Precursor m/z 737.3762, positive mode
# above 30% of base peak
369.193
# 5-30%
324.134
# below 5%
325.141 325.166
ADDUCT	[2M+H]+
FORMULA	C20H24N4O3
FRAGMENTS	369.193 C20H25N4O3+; 324.134 C18H18N3O3+
RDBE	11
SMILES	Cc1nc(N2CCOCC2)ccc1NC(=O)c1cccc(C(=O)N(C)C)c1
INSTRUMENT	Bruker timsTOF Pro 2
COLLISION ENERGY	20/40/60 eV combined
CCS	271.4
